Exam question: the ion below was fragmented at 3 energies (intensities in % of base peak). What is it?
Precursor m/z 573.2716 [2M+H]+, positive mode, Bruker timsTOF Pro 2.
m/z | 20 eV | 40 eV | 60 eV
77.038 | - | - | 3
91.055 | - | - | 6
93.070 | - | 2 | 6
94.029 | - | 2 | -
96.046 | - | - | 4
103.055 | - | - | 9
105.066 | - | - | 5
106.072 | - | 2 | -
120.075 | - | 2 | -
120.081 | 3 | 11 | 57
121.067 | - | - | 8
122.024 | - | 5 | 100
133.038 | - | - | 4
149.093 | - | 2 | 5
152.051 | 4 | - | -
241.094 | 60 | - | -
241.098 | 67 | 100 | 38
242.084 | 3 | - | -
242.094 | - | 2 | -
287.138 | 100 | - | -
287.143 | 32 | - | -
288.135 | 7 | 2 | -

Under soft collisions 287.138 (C16H19N2O3+) leads; under hard collisions 122.024 (C6H4NO2+) leads.
1. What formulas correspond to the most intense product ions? 287.138 C16H19N2O3+; 241.098 C14H13N2O2+; 122.024 C6H4NO2+; 120.081 C8H10N+
2. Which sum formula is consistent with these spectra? C16H18N2O3
3. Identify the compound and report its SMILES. CCOCc1ccc(CNC(=O)c2ccc(O)nc2)cc1
